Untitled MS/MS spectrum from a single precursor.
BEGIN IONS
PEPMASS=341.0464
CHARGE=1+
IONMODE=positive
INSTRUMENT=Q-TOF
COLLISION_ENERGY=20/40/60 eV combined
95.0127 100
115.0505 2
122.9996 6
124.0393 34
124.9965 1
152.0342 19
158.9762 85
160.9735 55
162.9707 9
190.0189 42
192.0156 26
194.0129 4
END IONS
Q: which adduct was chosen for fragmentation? [M+H]+. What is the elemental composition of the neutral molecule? C15H14Cl2N2O3. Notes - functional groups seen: amide, benzene ring, furan, aryl chloride. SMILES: CN(Cc1ccc(Cl)cc1Cl)C(=O)CNC(=O)c1ccco1.
